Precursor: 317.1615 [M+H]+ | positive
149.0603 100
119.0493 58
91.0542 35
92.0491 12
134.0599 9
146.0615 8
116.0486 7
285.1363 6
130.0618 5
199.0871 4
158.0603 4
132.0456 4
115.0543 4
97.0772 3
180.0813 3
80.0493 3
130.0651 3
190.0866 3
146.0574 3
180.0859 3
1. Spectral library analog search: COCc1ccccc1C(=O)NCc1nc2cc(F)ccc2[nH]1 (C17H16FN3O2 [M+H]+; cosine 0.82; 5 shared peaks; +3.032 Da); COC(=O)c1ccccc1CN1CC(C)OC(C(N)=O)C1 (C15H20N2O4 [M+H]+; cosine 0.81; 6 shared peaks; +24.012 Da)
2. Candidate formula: C16H20N4O3
3. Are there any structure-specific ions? 91.0542 = benzyl/tropylium
4. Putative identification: 4-[(3S,4S)-4-methoxy-1-[2-(methoxymethyl)benzoyl]pyrrolidin-3-yl]-1H-1,2,3-triazole
5. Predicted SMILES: COCc1ccccc1C(=O)N1CC(OC)C(c2c[nH]nn2)C1
6. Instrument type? Bruker timsTOF Pro 2
7. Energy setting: 40 eV
8. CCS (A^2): 170.8
